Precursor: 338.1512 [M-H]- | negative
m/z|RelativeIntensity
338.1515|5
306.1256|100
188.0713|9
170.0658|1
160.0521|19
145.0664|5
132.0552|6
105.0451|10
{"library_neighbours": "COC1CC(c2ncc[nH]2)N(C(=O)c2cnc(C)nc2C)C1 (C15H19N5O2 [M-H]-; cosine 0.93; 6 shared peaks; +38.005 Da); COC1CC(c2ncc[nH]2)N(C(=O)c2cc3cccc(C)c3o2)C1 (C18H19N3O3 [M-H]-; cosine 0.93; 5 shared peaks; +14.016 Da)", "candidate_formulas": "C19H21N3O3 (+0.5 ppm), C12H27ClN5O2P (-1.8 ppm), C15H17N9O (+8.5 ppm), C11H22FN5O6 (+9.0 ppm); 45 CHNOPSFCl formulas within 10 ppm", "formula": "C19H21N3O3", "precursor_ion": "C19H20N3O3-", "name": "2-[(4R)-1-(3-ethyl-1-benzofuran-2-carbonyl)-4-methoxypyrrolidin-2-yl]-1H-imidazole", "smiles": "c1ccc2oc(C(=O)N3CC(OC)CC3c3ncc[nH]3)c(CC)c2c1", "instrument": "Bruker timsTOF Pro 2", "collision_energy": "20 eV", "ccs": "181.1"}
